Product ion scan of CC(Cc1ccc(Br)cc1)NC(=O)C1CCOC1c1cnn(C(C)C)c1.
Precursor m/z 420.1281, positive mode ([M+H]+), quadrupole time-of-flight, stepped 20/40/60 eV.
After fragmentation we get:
81.045: 13% "C4H5N2+", 94.065: 20% "C6H8N+", 117.070: 10% "C9H9+", 118.078: 18% "C9H10+", 121.076: 69% "C7H9N2+", 139.087: 90% "C7H11N2O+", 168.965: 49% "C7H6Br+", 181.134: 11% "C10H17N2O+", 196.997: 11% "C9H10Br+", 378.081: 16% "C17H21BrN3O2+", 420.129: 100% "C20H27BrN3O2+"
